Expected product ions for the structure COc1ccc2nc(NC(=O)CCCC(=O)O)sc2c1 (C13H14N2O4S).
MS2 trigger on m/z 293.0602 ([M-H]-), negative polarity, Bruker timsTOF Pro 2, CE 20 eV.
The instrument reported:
DOMINANT [>30%]: [179.029]
INTERMEDIATE [5-30%]: [113.024 164.005 293.060]
MINOR [<5%]: [69.035]
